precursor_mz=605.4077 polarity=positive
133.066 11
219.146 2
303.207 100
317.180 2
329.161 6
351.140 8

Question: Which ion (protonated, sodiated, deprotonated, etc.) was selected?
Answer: [2M+H]+
Question: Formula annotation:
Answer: C18H26N2O2
Question: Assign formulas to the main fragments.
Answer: 303.207 C18H27N2O2+, 133.066 C9H9O+
Question: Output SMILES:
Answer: Cc1ccc(C(=O)N2CCN(C3CCOCC3)CC2)c(C)c1
Question: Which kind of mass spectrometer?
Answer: Bruker timsTOF Pro 2
Question: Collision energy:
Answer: 40 eV
Question: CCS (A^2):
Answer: 255.4
